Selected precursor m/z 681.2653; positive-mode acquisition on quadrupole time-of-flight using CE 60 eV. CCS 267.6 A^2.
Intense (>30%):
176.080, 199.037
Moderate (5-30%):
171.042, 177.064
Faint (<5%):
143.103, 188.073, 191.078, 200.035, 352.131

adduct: [2M+Na]+
formula: C17H19N3O4
smiles: CCCc1cc(C(=O)NC(C(=O)O)c2ccc3c(c2)CCO3)[nH]n1
name: 2-(2,3-dihydro-1-benzofuran-5-yl)-2-[(3-propyl-1H-pyrazol-5-yl)formamido]acetic acid
